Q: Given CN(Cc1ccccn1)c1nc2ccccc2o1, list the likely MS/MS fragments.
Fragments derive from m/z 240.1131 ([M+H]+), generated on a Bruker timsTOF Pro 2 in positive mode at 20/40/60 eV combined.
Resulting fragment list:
strong (>30%): 240.114 [C14H14N3O+]
medium (5-30%): 92.051 [C6H6N+] 93.059 [C6H7N+] 119.038 [C7H5NO+] 120.045 [C7H6NO+] 121.077 [C7H9N2+] 147.056 [C8H7N2O+] 148.064 [C8H8N2O+] 209.072 [C13H9N2O+]
weak (<5%): 92.027 94.066 [C6H8N+] 154.066
CCS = 149.2
